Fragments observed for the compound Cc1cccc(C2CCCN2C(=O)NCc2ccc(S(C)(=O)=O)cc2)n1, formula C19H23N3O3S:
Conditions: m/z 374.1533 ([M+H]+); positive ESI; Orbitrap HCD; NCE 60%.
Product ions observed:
MAJOR, > 30 %: 94.0651	134.0965	146.0964	163.1230. MODERATE, 5–30 %: 70.0650	131.0730	132.0808	133.0887	144.0808	189.1024. MINOR, ≤ 5 %: 107.0729	120.0807.
